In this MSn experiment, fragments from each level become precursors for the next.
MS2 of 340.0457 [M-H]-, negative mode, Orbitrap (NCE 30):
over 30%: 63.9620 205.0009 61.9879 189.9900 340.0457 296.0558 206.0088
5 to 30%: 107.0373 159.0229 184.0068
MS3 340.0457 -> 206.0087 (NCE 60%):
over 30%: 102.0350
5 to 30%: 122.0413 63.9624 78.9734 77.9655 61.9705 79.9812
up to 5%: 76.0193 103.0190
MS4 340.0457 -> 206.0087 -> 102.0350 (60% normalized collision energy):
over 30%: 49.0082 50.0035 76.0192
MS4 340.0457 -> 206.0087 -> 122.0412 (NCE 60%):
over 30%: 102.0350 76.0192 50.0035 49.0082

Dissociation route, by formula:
C15H12F2NO4S- -(C8H6O2)-> C7H6F2NO2S- -(F2H2O2S)-> C7H4N-
Formula	C15H13F2NO4S
Smiles	O=C(O)c1cccc(CNS(=O)(=O)c2ccc(C(F)F)cc2)c1
